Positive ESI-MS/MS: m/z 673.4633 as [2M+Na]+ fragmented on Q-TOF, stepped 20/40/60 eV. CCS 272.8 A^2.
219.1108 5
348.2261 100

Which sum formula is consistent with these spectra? C17H31N3O3
Proposed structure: CCC1CN(C(=O)NCCNC(=O)CC2CCCC2)CC(C)O1
Which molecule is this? 2-cyclopentyl-N-{2-[(2-ethyl-6-methylmorpholine-4-carbonyl)amino]ethyl}acetamide
